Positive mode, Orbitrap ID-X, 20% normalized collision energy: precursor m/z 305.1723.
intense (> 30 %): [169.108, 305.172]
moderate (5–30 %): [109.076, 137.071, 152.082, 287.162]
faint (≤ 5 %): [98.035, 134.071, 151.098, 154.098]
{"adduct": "[M+H]+", "candidate_formulas": "C14H20N6O2 (+0.8 ppm), C14H28N2OS2 (+2.4 ppm), C11H21FN6O3 (-2.9 ppm), C19H22F2O (+3.8 ppm); 11 CHNOPSFCl formulas within 5 ppm", "formula": "C14H20N6O2", "fragments": "169.108 C7H13N4O+; 137.071 C7H9N2O+; 109.076 C6H9N2+", "smiles": "Cc1cc(C)n(CC(=O)NCC2CCC(c3ncn[nH]3)O2)n1"}
